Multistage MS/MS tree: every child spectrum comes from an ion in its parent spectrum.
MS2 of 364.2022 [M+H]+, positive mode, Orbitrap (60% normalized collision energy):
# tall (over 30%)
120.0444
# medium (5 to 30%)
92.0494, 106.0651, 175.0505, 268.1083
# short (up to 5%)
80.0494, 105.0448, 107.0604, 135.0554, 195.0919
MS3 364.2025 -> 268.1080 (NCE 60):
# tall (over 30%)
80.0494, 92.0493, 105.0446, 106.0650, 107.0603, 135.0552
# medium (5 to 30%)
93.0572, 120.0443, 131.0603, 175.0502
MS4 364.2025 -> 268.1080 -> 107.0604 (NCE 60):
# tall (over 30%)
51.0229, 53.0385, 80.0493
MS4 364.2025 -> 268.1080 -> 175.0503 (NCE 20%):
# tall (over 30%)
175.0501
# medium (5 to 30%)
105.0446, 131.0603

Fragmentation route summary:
C22H26N3O2+ -(C7H12)-> C15H14N3O2+ -(C9H7NO2)-> C6H7N2+
C22H26N3O2+ -(C7H12)-> C15H14N3O2+ -(C6H7N)-> C9H7N2O2+
formula	C22H25N3O2
name	4-(CYCLOHEXYLMETHYL)-1-PHENYL-3-(PYRIDIN-3-YL)PIPERAZINE-2,5-DIONE
smiles	O=C1C(c2cccnc2)N(CC2CCCCC2)C(=O)CN1c1ccccc1
